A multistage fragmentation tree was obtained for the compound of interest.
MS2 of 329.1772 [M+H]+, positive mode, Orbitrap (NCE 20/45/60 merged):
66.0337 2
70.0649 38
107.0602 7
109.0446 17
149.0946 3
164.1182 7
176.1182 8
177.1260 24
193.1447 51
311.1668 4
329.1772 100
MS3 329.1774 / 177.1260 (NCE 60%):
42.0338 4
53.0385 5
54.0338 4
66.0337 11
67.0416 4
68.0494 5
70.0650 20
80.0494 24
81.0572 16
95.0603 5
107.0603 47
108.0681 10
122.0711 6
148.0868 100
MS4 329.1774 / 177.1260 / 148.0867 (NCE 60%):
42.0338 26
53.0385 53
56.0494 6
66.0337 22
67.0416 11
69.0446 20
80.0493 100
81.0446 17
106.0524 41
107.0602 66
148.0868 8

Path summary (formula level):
C18H22FN4O+, minus C8H7FNO gives C10H15N3+, minus C2H5 gives C8H10N3+
{"formula": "C18H21FN4O", "smiles": "Cc1cc(N2CCCC2)nc(CNC(=O)Cc2ccc(F)cc2)n1"}
